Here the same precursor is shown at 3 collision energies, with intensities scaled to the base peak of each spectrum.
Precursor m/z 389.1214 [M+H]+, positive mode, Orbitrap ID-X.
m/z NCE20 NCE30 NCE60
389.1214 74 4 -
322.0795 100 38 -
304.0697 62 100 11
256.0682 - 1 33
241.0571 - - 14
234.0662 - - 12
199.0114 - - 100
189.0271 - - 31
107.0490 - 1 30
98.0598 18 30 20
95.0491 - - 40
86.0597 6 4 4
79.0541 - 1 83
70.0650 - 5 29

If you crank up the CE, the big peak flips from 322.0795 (C15H11F3N3O2+) to 199.0114 (C8H2F3N2O+).
Question: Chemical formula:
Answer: C19H15F3N4O2
Question: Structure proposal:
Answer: N#Cc1cc(C(=O)Nc2cccc(CN3CCCC3=O)c2)cnc1C(F)(F)F
